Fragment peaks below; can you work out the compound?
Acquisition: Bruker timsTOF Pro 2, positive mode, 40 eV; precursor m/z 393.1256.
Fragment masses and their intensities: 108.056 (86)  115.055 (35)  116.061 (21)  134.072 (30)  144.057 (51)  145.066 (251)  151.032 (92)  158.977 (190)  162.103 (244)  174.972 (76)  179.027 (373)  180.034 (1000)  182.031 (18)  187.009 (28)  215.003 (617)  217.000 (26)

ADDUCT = [M+H]+
NEUTRAL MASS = 392.1171
PRECURSOR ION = C19H23Cl2N4O+
FRAGMENTS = 215.003 C10H9Cl2O+; 179.027 C10H8ClO+; 174.972 C7H5Cl2O+; 162.103 C9H12N3+; 158.977 C7H5Cl2+; 151.032 C9H8Cl+; 145.066 C10H9O+; 108.056 C5H6N3+
FORMULA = C19H22Cl2N4O
RDBE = 10
GROUPS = secondary amine, aniline nitrogen, benzene ring, piperidine, pyrimidine, aryl chloride
SMILES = Clc1ccc2c(c1Cl)OCCCC2NC1CCN(c2ncccn2)CC1
